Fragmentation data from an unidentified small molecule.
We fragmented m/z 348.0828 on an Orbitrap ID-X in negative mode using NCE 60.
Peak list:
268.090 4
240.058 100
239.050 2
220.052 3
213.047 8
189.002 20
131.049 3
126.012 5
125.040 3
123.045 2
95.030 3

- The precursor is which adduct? [M-H]-
- Top-ranked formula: C16H16FN3O3S
- Any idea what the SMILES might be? c1(F)cc(S(=O)(=O)Nc2ccc3c(c2)ncn3CC)ccc1OC
- Chemical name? N-(1-ethyl-1H-benzimidazol-5-yl)-3-fluoro-4-methoxybenzenesulfonamide
